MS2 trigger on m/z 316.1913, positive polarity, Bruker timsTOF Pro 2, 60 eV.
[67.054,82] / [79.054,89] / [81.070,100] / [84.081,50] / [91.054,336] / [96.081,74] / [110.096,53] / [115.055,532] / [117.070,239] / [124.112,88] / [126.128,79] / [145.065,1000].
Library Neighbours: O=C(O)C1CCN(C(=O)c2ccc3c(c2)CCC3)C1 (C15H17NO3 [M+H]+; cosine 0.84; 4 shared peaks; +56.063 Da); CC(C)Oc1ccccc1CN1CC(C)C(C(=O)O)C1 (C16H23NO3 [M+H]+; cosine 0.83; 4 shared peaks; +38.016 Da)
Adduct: [M+H]+
Neutral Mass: 315.1834
Candidate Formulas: C19H25NO3 (+1.8 ppm), C9H23F2N7O3 (+3.1 ppm), C13H27F2NO5 (-5.4 ppm), C17H24F3NO (+9.6 ppm); 18 CHNOPSFCl formulas within 10 ppm
Formula: C19H25NO3
Fragments: 145.065 C10H9O+; 115.055 C9H7+; 91.054 C7H7+
Rdbe: 8
Smiles: Cc1ccc2c(CC(=O)N3CCC(O)CC(C)(C)C3)coc2c1
